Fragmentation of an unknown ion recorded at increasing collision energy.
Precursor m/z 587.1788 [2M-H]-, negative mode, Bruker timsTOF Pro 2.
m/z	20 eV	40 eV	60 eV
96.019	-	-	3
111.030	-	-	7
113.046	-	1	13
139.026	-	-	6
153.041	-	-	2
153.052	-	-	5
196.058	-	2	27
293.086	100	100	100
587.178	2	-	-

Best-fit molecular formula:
C13H12F2N4O2
What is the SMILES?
O=C(NCc1n[nH]c(=O)[nH]1)C1CC1c1ccc(F)c(F)c1
